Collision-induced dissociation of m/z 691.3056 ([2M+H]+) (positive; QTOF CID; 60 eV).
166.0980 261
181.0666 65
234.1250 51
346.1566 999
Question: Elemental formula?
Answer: C18H20FN3O3
Question: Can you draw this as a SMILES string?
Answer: Cn1nc2c(cc1=O)CN(C(=O)CCCc1ccc(O)c(F)c1)CC2
